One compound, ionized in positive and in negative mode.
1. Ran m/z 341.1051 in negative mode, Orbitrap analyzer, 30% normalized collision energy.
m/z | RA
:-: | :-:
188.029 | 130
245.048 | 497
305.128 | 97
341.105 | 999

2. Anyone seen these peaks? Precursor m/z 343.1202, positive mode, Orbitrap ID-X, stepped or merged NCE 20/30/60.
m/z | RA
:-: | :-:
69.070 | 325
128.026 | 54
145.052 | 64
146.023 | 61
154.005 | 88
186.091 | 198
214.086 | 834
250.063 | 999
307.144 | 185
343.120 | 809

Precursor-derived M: 342.1124 from 341.1051 as [M-H]-, 342.1129 from 343.1202 as [M+H]+.
formula	C19H19ClN2O2
fragments	from the [M+H]+ precursor, 307.144 C19H19N2O2+, 250.063 C13H13ClNO2+, 214.086 C13H12NO2+, 186.091 C12H12NO+, 69.070 C5H9+
smiles	O=C(Nc1ccccc1)c1ccc(Cl)c(NC(=O)C2CCCC2)c1
